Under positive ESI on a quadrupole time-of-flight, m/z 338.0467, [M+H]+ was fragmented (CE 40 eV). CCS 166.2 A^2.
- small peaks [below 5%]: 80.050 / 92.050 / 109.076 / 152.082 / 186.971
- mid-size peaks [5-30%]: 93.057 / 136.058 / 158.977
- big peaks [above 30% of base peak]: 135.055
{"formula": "C15H13Cl2N3O2", "smiles": "O=C(NCc1cccnc1)NC1COc2c1ccc(Cl)c2Cl", "name": "3-(6,7-dichloro-2,3-dihydro-1-benzofuran-3-yl)-1-[(pyridin-3-yl)methyl]urea"}
